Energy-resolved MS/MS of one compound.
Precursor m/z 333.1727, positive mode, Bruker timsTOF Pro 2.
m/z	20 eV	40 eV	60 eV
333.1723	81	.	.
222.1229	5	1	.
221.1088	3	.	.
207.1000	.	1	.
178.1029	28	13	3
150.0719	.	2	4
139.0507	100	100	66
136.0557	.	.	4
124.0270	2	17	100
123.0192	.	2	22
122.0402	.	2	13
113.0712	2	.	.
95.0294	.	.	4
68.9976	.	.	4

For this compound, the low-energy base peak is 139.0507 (C6H7N2O2+) and the high-energy base peak is 124.0270 (C5H4N2O2+).
Question: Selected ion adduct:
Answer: [M+H]+
Question: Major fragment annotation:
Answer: 178.1029 C11H13FN+; 139.0507 C6H7N2O2+; 124.0270 C5H4N2O2+; 123.0192 C5H3N2O2+; 122.0402 C7H5FN+
Question: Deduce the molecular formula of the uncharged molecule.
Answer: C17H21FN4O2
Question: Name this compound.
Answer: N-[1-(2-fluorophenyl)piperidin-3-yl]-5-methoxy-1-methyl-1H-pyrazole-4-carboxamide
Question: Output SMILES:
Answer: COc1c(C(=O)NC2CCCN(c3ccccc3F)C2)cnn1C
